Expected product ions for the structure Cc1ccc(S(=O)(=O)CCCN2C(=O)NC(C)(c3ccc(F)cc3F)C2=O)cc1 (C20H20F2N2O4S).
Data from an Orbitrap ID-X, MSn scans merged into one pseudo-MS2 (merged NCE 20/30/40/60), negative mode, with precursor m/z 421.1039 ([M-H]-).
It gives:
productMz = [41.998, 63.962, 64.019, 91.055, 93.014, 107.050, 113.021, 114.035, 134.041, 142.030, 155.017, 162.036, 182.042, 205.042, 421.104];
int = [19, 35, 3, 19, 5, 2, 11, 16, 10, 19, 59, 100, 3, 27, 28];
